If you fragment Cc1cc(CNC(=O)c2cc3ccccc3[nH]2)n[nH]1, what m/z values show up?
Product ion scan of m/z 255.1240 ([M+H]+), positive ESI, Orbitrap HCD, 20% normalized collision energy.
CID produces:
95.0600	100	C5H7N2+
112.0865	15	C5H10N3+
113.0705	21
138.0659	14	C6H8N3O+
144.0441	87	C9H6NO+
212.1184	9
238.0977	47	C14H12N3O+
255.1244	18	C14H15N4O+
